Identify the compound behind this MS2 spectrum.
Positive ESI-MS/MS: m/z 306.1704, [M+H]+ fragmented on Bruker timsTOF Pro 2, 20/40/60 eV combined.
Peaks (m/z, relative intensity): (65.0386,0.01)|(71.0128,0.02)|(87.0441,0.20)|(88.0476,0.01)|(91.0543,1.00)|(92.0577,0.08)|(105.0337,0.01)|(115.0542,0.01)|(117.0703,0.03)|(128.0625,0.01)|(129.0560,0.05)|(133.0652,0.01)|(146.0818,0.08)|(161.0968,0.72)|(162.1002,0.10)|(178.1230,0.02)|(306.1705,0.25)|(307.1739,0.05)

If [M+H]+ is correct, the neutral compound is 306.1704 - 1.0073 = 305.1631 Da.
Formula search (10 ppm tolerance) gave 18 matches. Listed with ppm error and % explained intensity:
C17H23NO4 +1.4 ppm, 88%
C10H20FN7O3 +6.4 ppm, 90%
C15H20FN5O -6.8 ppm, 75%
Tie-break: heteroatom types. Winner C17H23NO4 (+1.4 ppm, RDBE 7); runner-up C10H20FN7O3 needs more element kinds.
Identify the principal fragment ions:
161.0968 C11H13O+, loss of C6H11NO3
146.0818 C6H12NO3+, loss of C11H12O
129.0560 C6H9O3+, loss of C11H15NO
91.0543 C7H7+, loss of C10H17NO4; benzyl/tropylium
87.0441 C4H7O2+, loss of C13H17NO2
For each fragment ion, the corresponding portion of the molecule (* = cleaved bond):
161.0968 *C(c1ccccc1)C1CCCO1
146.0818 *NC(=O)CC1OCCCO1
129.0560 *C(=O)CC1OCCCO1
91.0543 *C(*)c1ccccc1
Identity: 2-(1,3-dioxan-2-yl)-N-[(oxolan-2-yl)(phenyl)methyl]acetamide, C17H23NO4, structure O=C(CC1OCCCO1)NC(c1ccccc1)C1CCCO1.
